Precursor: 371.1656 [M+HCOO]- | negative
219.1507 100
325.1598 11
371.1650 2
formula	C16H26N2O3S
smiles	c1ccc(C(CC(C)C)NC(=O)NCCS(C)(=O)=O)c(C)c1
instrument	Bruker timsTOF Pro 2
collision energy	stepped 20/40 eV
ccs	189.9
